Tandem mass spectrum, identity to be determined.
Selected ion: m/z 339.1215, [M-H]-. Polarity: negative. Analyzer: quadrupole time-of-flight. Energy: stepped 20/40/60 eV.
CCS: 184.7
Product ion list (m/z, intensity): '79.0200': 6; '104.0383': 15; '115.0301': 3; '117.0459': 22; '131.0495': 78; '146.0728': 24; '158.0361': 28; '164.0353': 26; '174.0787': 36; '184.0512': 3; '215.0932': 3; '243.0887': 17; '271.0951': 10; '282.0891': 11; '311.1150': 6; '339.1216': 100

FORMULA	C16H16N6O3
SMILES	n1nnn(C)c1-c1cccc(NC(=O)C(C)NC(=O)c2ccco2)c1
